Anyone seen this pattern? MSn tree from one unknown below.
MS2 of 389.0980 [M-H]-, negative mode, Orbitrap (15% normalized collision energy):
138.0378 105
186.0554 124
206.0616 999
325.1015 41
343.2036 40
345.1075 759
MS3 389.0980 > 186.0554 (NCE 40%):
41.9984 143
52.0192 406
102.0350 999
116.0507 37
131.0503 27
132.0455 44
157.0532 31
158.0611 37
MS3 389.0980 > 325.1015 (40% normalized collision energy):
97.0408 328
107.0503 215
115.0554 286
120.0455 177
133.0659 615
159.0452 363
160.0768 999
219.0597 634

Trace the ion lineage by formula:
C19H18FN2O4S- -(C8H10FNO2S)-> C11H8NO2-
C19H18FN2O4S- -(CHFO2)-> C18H17N2O2S-
Question: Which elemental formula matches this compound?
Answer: C19H19FN2O4S
Question: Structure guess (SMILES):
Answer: O=C(CCC(=O)N1CCc2sccc2C1)NC(C(=O)O)c1ccccc1F
